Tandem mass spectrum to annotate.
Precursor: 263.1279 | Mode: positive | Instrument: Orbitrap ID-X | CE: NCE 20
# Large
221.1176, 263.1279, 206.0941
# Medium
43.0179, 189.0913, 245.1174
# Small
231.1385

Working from [M+H]+: M = 263.1279 - 1.0073 = 262.1206 Da.
My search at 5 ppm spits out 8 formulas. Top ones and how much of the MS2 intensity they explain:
C15H18O4 +0.4 ppm, 100%
C13H20F2OS +1.3 ppm, 94%
C10H19ClN4O2 +3.7 ppm, 91%
C12H19FO5 -3.9 ppm, 7%
C9H19N4O3P +4.4 ppm, 94%
Peak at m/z 189.0913: consistent with C12H13O2+ from C15H18O4, impossible for C13H20F2OS.
Best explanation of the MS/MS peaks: C15H18O4 (+0.4 ppm, RDBE 7).
Interpreting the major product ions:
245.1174 C15H17O3+, loss of water (H2O)
221.1176 C13H17O3+, loss of C2H2O
206.0941 C12H14O3+, loss of C3H5O
189.0913 C12H13O2+, loss of C3H6O2 (methyl acetate or propionic acid)
43.0179 C2H3O+, loss of C13H16O3
This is 1-Dehydroperuvinine (C15H18O4): C=C1C(=O)OC2CC(C)C3=CC(=O)C(O)C3(C)CC12
Stereochemistry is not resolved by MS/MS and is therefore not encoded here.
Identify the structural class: Prenol lipids / Terpene lactones
